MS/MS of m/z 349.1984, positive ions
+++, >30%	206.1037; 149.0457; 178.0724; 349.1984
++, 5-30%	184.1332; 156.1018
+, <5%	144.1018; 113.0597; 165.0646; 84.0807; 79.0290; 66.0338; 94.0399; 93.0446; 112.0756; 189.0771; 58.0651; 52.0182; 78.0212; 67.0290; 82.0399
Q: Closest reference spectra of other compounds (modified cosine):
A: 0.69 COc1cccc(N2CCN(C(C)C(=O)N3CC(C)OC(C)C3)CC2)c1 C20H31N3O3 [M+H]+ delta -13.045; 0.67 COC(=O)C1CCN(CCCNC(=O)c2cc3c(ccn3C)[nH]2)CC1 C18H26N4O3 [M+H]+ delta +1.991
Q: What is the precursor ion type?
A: [M+H]+
Q: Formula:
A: C16H24N6O3
Q: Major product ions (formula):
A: 206.1037 C9H12N5O+, 184.1332 C10H18NO2+, 178.0724 C7H8N5O+, 156.1018 C8H14NO2+, 149.0457 C6H5N4O+
Q: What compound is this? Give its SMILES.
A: COC(=O)C1CCN(CCCNc2nc3c(cnn3C)c(=O)[nH]2)CC1
Q: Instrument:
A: Orbitrap ID-X, MSn scans merged into one pseudo-MS2
Q: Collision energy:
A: stepped or merged NCE 20/30/40/60
